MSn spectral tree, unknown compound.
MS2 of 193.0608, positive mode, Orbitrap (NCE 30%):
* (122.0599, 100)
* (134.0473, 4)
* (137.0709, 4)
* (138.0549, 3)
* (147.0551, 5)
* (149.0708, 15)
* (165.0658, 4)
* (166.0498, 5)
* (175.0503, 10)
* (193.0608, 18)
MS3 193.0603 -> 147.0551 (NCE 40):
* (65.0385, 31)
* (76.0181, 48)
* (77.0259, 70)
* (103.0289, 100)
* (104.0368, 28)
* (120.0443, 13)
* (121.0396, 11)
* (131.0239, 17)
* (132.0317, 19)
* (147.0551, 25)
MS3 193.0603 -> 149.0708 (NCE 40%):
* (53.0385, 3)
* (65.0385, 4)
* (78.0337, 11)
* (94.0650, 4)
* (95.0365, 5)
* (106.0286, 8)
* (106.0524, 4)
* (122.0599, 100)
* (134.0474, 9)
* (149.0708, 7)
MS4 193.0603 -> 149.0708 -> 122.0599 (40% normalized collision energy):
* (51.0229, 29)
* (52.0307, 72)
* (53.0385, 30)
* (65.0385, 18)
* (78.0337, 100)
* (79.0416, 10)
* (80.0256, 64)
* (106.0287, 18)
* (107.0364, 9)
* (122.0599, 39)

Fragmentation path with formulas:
C9H9N2O3+ -(CH2O2)-> C8H7N2O+
C9H9N2O3+ -(CO2)-> C8H9N2O+ -(CHN)-> C7H8NO+
{"adduct": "[M+H]+", "formula": "C9H8N2O3", "smiles": "COc1ccc2c(C(=O)O)cnn2c1"}
